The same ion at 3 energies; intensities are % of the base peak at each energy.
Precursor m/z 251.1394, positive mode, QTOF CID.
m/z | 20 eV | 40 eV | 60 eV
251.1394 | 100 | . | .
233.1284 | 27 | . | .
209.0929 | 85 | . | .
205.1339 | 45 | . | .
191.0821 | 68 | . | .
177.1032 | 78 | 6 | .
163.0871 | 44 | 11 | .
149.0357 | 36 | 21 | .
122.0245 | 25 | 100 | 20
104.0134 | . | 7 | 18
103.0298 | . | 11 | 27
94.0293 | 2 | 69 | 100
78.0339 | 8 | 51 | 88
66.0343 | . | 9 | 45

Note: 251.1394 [C13H19N2O3+] is the top peak at low CE, replaced by 94.0293 [C5H4NO+] once the energy is high.
ADDUCT: [M+H]+
FRAGMENTS: 233.1284 C13H17N2O2+; 209.0929 C10H13N2O3+; 205.1339 C12H17N2O+; 191.0821 C10H11N2O2+; 177.1032 C10H13N2O+; 163.0871 C9H11N2O+; 149.0357 C7H5N2O2+; 122.0245 C6H4NO2+
FORMULA: C13H18N2O3
SMILES: CCCN(CCC)C(=O)c1cccc(C(=O)O)n1
NAME: 6-(dipropylcarbamoyl)pyridine-2-carboxylic acid
